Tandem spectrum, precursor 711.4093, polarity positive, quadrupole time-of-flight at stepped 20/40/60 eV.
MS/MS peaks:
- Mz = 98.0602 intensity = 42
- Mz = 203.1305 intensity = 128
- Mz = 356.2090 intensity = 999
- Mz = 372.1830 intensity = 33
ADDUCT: [2M+H]+
FORMULA: C19H25N5O2
SMILES: CCC(=O)N1CCC(c2nc(-c3ccc(N4CCCCC4)nc3)no2)C1
NAME: 1-(3-{3-[6-(piperidin-1-yl)pyridin-3-yl]-1,2,4-oxadiazol-5-yl}pyrrolidin-1-yl)propan-1-one
